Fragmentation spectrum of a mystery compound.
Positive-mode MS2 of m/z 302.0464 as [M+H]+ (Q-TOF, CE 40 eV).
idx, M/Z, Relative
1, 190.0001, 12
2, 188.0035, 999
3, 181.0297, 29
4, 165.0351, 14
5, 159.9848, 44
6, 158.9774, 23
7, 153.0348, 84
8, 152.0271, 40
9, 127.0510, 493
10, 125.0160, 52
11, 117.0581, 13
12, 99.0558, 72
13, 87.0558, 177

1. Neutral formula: C12H13Cl2N3O2
2. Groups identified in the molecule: amide, aniline nitrogen, urea, benzene ring, aryl chloride
3. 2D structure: Cc1c(Cl)cc(NCC(=O)N2CCNC2=O)cc1Cl
